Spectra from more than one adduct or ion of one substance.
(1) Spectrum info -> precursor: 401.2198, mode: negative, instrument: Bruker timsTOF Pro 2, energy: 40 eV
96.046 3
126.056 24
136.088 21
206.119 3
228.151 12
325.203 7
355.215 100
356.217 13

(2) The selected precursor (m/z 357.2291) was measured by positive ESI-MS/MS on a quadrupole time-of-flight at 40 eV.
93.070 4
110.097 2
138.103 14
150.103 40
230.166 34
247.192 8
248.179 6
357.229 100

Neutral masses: 356.2216 from 401.2198 as [M+HCOO]-; 356.2218 from 357.2291 as [M+H]+.
Q: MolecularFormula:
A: C20H28N4O2
Q: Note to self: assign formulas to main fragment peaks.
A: from the [M+H]+ precursor, 247.192 C14H23N4+; 230.166 C14H20N3+; 150.103 C8H12N3+; 138.103 C7H12N3+; 93.070 C7H9+
Q: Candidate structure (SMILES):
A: CCc1nc(C)cc(N2CCC3(NC(=O)C4C5COCC54)CCCC23)n1
